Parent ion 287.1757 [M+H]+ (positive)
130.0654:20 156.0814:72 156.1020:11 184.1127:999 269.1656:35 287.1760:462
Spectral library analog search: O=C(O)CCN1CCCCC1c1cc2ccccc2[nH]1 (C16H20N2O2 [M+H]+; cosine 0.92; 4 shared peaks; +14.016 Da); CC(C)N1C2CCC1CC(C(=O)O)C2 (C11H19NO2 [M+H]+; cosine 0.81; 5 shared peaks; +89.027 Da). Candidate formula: C17H22N2O2. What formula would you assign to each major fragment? 269.1656 C17H21N2O+; 184.1127 C13H14N+; 156.0814 C11H10N+. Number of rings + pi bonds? 8. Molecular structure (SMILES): O=C(O)CCCN1CCCCC1c1cc2ccccc2[nH]1. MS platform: Bruker timsTOF Pro 2. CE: 20 eV. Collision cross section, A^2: 164.5.
